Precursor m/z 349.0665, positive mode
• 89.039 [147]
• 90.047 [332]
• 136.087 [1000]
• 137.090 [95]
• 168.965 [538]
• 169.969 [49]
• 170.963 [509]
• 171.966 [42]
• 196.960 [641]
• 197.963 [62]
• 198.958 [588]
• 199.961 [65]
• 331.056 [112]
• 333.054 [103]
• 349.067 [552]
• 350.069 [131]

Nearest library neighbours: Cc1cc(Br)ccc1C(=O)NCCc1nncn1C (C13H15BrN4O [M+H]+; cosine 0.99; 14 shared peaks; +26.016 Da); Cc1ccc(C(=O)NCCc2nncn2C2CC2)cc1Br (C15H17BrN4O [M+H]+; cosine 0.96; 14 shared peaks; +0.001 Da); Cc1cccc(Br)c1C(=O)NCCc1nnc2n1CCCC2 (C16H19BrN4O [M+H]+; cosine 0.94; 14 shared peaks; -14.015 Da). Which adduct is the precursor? [M+H]+. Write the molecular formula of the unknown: C15H17BrN4O. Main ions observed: 331.056 C15H16BrN4+, 196.960 C8H6BrO+, 168.965 C7H6Br+, 136.087 C7H10N3+, 90.047 C7H6+, 89.039 C7H5+. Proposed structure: Cc1c(Br)cccc1C(=O)NCCc1nncn1C1CC1. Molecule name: 3-bromo-N-[2-(4-cyclopropyl-4H-1,2,4-triazol-3-yl)ethyl]-2-methylbenzamide. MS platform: Bruker timsTOF Pro 2. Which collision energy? 20/40/60 eV combined. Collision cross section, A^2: 176.2.
